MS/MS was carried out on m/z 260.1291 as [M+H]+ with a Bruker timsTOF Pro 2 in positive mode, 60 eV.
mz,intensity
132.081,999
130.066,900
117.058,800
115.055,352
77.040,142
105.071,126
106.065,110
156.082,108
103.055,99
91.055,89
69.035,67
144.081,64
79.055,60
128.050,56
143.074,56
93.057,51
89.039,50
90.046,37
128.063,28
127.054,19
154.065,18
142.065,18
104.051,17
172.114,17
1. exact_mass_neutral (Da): 259.1208
2. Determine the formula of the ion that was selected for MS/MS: C15H18NO3+
3. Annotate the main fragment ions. 132.081 C9H10N+; 130.066 C9H8N+; 117.058 C8H7N+; 115.055 C9H7+; 77.040 C6H5+
4. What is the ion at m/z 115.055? C9H7+
5. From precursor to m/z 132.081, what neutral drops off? C6H8O3
6. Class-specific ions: 91.055 = benzyl/tropylium; 77.040 = phenyl
7. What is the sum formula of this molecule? C15H17NO3
8. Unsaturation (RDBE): 8
9. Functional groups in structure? carboxylic acid, amide, benzene ring
10. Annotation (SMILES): O=C(O)CC1CCN(C(=O)C2CC2)c2ccccc21
